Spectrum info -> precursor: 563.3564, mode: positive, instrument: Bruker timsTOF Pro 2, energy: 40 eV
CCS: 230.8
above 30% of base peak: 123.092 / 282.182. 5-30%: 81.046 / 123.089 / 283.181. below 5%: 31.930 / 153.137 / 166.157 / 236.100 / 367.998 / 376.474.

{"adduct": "[2M+H]+", "formula": "C14H23N3O3", "fragments": "282.182 C14H24N3O3+, 123.092 C7H11N2+, 81.046 C4H5N2+", "smiles": "n1(C(C)C)cc(CN2CCCC2(COC)C(=O)O)cn1", "name": "2-(methoxymethyl)-1-{[1-(propan-2-yl)-1H-pyrazol-4-yl]methyl}pyrrolidine-2-carboxylic acid"}
